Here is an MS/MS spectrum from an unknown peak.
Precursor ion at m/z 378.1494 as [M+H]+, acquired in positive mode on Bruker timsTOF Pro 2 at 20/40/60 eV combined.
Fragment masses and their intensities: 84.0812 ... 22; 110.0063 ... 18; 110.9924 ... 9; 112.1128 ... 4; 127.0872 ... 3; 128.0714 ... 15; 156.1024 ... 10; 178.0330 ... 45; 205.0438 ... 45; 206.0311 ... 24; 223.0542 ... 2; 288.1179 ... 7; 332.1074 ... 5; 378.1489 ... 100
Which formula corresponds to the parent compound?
C18H23N3O4S
Resolved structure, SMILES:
CCOC(=O)N1CCC(NC(=O)Cc2nc(-c3cccs3)oc2C)CC1
